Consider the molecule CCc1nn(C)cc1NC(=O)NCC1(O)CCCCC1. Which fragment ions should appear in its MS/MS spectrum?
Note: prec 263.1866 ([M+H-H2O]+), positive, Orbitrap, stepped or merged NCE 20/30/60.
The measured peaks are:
intense [>30%]: 67.0541 [C5H7+], 95.0854 [C7H11+], 112.1120 [C7H14N+], 152.0818 [C7H10N3O+], 263.1868 [C14H23N4O+] | moderate [5-30%]: 55.0542 [C4H7+], 93.0697 [C7H9+], 124.0505 [C5H6N3O+], 181.1086 [C8H13N4O+] | faint [<5%]: 69.0446 [C3H5N2+], 169.1086 [C7H13N4O+]
